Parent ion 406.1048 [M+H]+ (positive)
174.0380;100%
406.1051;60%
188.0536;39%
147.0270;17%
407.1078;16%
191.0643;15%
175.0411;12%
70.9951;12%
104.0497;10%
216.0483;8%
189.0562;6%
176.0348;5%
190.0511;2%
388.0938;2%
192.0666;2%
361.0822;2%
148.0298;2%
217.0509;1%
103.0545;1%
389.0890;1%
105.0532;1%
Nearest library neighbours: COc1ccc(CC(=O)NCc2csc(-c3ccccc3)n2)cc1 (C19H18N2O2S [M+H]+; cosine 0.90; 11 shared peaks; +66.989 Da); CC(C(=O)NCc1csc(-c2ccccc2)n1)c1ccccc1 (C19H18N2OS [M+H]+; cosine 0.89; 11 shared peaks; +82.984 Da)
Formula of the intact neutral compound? C22H19N3OS2
What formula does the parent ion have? C22H20N3OS2+
Which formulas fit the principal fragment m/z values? 216.0483 C12H10NOS+, 191.0643 C10H11N2S+, 188.0536 C11H10NS+, 174.0380 C10H8NS+, 104.0497 C7H6N+
So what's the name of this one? 2-[4-(2-methyl-1,3-thiazol-4-yl)phenyl]-N-[(2-phenyl-1,3-thiazol-4-yl)methyl]acetamide
SMILES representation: Cc1nc(-c2ccc(CC(=O)NCc3csc(-c4ccccc4)n3)cc2)cs1
Instrument: Bruker timsTOF Pro 2
Energy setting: stepped 20/40/60 eV
CCS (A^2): 201.8
